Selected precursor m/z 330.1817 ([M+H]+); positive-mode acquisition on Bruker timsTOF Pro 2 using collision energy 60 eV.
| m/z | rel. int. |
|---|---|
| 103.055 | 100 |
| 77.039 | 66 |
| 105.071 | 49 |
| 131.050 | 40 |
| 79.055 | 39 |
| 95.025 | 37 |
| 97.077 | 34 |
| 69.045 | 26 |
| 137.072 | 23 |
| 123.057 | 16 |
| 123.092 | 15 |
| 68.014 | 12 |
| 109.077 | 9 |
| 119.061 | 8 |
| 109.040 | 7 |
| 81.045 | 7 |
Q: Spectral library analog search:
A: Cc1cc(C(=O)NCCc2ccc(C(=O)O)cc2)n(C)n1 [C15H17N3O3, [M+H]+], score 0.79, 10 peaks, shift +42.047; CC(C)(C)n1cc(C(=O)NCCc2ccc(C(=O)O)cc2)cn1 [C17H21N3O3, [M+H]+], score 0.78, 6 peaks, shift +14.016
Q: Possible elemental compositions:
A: C18H23N3O3 (+1.5 ppm), C12H29Cl2N5O (-1.5 ppm), C14H19N9O (+9.6 ppm); 35 CHNOPSFCl formulas within 10 ppm
Q: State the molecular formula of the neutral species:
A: C18H23N3O3
Q: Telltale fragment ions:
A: 77.039 = phenyl
Q: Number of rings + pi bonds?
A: 9
Q: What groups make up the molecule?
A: carboxylic acid; amide; benzene ring; pyrazole
Q: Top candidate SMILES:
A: C(Cc1ccc(C(=O)O)cc1)NC(=O)c1cn(CC)nc1C(C)C
